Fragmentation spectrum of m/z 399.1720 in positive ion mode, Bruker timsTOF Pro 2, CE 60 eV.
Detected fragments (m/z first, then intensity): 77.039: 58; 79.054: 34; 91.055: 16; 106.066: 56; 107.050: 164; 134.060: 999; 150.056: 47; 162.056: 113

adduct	[M+H]+
neutral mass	398.1642
fragments	134.060 C8H8NO+, 107.050 C7H7O+, 106.066 C7H8N+, 79.054 C6H7+, 77.039 C6H5+
diagnostic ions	77.039 = phenyl
formula	C22H23FN2O4
groups	amide, lactam, benzene ring, aryl fluoride
smiles	O=C1COc2ccccc2N1CCC(=O)N(c1cccc(F)c1)C1CCOCC1
name	N-(3-fluorophenyl)-N-(oxan-4-yl)-3-(3-oxo-3,4-dihydro-2H-1,4-benzoxazin-4-yl)propanamide
